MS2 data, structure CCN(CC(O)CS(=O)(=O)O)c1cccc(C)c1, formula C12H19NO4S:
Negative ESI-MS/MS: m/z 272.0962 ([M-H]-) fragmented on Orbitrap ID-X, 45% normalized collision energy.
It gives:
64.9698 (2, HO2S-), 79.9568 (100, O3S-), 94.9803 (58, CH3O3S-), 119.9882 (4, C3H4O3S-), 272.0954 (8, C12H18NO4S-)
